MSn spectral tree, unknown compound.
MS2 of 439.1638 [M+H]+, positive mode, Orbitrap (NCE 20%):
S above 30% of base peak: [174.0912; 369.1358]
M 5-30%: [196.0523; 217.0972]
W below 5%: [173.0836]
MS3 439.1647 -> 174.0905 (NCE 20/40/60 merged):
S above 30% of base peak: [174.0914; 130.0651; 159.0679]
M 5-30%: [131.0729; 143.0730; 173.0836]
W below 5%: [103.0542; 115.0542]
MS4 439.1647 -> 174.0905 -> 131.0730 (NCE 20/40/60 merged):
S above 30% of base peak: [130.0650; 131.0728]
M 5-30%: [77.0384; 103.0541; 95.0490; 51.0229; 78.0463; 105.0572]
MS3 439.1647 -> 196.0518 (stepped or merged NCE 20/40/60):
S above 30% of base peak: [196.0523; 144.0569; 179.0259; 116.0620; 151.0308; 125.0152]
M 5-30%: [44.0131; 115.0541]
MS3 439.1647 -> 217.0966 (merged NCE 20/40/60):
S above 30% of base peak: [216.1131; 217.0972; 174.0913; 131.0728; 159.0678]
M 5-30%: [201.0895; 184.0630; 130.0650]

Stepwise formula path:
C22H24ClN6O2+ -(C11H12ClN5O)-> C11H12NO+ -(C2H3O)-> C9H9N+
C22H24ClN6O2+ -(C12H13N5O)-> C10H11ClNO+
FORMULA: C22H23ClN6O2
CLASS: Indoles
SMILES: COc1ccc2[nH]cc(CCNC(=O)CC(Cn3cnnn3)c3ccc(Cl)cc3)c2c1
NAME: 3-(4-chlorophenyl)-N-[2-(5-methoxy-1H-indol-3-yl)ethyl]-4-(1H-tetrazol-1-yl)butanamide
